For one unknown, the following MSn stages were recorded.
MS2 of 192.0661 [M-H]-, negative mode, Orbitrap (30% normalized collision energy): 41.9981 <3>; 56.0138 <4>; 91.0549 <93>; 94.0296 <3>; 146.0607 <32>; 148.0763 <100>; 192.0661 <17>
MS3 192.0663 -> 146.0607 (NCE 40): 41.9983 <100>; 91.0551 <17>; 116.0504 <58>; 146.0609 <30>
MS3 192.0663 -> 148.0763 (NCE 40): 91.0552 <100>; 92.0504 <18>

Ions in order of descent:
C10H10NO3- -(CH2O2)-> C9H8NO-
C10H10NO3- -(CO2)-> C9H10NO-
Which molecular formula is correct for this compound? C10H11NO3
Resolved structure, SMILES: Cc1cccc(C(=O)NCC(=O)O)c1
Putative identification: 3-Methylhippuric acid
